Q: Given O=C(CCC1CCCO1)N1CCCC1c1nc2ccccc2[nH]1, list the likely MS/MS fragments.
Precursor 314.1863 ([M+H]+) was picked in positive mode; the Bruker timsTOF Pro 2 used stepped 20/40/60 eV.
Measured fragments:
314.1872:999 188.1194:268 171.0928:372 169.0770:24 156.0695:125 127.0765:163 119.0617:396 85.0300:85 81.0715:40
Ion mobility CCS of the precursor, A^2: 171.0
